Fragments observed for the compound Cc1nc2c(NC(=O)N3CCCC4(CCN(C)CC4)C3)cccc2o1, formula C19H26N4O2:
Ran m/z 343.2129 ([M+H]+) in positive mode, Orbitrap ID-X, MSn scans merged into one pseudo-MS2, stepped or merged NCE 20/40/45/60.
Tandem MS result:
119.0603 130 C7H7N2+
138.1277 695 C9H16N+
147.0551 100 C8H7N2O+
152.1432 157 C10H18N+
169.1699 485 C10H21N2+
175.0502 515 C9H7N2O2+
195.1492 999 C11H19N2O+
343.2131 322 C19H27N4O2+
